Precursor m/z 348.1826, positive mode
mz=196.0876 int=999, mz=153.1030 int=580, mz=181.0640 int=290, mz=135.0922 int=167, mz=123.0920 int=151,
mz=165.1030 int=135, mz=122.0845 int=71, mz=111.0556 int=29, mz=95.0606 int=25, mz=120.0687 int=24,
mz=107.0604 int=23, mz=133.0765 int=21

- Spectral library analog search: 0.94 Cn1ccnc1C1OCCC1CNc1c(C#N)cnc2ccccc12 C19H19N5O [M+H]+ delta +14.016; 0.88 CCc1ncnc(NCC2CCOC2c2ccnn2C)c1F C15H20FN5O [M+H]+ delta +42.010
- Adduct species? [M+H]+
- State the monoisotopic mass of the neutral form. 347.1746
- What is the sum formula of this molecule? C20H21N5O
- Which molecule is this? 6-methyl-4-({[(2R,3S)-2-(1-methyl-1H-imidazol-2-yl)oxolan-3-yl]methyl}amino)quinoline-3-carbonitrile
- Putative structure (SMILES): Cc1ccc2ncc(C#N)c(NCC3CCOC3c3nccn3C)c2c1
- Which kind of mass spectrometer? Bruker timsTOF Pro 2
- Which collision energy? 40 eV
- CCS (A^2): 184.3
